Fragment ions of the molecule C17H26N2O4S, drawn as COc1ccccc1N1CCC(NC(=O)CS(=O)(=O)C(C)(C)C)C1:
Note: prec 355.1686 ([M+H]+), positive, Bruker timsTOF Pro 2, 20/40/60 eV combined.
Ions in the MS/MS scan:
**dominant (over 30%)** 176.1074	235.1448	355.1699
**intermediate (5 to 30%)** 120.0447	121.0525	133.0526	134.0601	136.0761	148.0760	160.0760	161.0837	175.0993	193.1339
**minor (up to 5%)** 84.0449	105.0576	112.0765	144.0810	145.0887	146.0601	174.0919
